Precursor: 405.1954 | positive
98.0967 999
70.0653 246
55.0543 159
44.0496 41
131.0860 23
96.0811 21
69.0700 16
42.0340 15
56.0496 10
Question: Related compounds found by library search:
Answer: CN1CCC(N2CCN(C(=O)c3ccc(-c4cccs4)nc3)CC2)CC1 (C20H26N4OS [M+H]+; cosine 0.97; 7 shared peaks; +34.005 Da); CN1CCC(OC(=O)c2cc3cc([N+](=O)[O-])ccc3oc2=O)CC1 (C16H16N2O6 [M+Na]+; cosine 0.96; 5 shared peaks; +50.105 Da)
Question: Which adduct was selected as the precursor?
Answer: [M+H]+
Question: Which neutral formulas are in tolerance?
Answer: C20H28N4O3S (-0.2 ppm), C20H26ClFN6 (-2.5 ppm), C18H33N2O4PS (-4.3 ppm); 57 CHNOPSFCl formulas within 5 ppm
Question: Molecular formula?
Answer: C20H28N4O3S
Question: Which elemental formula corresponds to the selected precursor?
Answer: C20H29N4O3S+
Question: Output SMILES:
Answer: CN1CCC(Oc2ccc(CNS(=O)(=O)c3cn4c(n3)CCCC4)cc2)CC1
Question: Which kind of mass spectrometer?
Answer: Orbitrap ID-X
Question: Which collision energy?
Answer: NCE 60
